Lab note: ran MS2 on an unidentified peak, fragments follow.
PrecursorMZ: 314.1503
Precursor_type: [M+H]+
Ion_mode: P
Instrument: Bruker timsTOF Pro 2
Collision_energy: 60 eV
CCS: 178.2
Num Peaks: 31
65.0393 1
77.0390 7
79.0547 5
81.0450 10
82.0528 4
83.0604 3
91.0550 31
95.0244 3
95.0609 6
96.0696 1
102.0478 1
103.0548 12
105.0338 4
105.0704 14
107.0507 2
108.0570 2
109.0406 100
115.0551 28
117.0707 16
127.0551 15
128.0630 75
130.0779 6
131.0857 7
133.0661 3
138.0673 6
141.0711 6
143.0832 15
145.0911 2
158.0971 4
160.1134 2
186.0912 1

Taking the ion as [M+H]+, the neutral mass is 314.1503 - 1.0073 = 313.1430 Da.
Mass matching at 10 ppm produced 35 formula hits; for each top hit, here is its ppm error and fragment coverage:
C17H19N3O3 +1.2 ppm, 99%
C11H20N7O2P +4.5 ppm, 100%
C10H16FN9O2 +6.1 ppm, 100%
C13H15N9O +9.8 ppm, 96%
Equal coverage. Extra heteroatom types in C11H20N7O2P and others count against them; C17H19N3O3 stands (+1.2 ppm, RDBE 10).
Fragment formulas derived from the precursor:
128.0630 C10H8+, loss of C7H12N3O3
127.0551 C10H7+, loss of C7H13N3O3
117.0707 C9H9+, loss of C8H11N3O3
115.0551 C9H7+, loss of C8H13N3O3
109.0406 C5H5N2O+, loss of C12H15NO2
105.0704 C8H9+, loss of C9H11N3O3
103.0548 C8H7+, loss of C9H13N3O3
91.0550 C7H7+, loss of C10H13N3O3
81.0450 C4H5N2+, loss of C13H15NO3
The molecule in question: 1-(1-methyl-1H-pyrazole-5-carbonyl)-4-phenylpiperidine-4-carboxylic acid (C17H19N3O3), SMILES Cn1nccc1C(=O)N1CCC(C(=O)O)(c2ccccc2)CC1.
